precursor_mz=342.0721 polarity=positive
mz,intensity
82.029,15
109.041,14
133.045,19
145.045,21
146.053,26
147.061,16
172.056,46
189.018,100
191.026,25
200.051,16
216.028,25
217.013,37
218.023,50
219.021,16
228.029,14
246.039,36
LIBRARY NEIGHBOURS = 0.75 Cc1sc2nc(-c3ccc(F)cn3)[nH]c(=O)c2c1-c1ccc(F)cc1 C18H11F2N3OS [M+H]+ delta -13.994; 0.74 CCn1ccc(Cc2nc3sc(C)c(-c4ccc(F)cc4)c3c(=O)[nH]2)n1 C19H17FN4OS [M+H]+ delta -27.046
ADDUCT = [M+H]+
NEUTRAL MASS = 341.0634
FORMULA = C17H12FN3O2S
SMILES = Cc1sc2nc(Cc3ccon3)[nH]c(=O)c2c1-c1ccc(F)cc1
INSTRUMENT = Bruker timsTOF Pro 2
COLLISION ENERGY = 60 eV
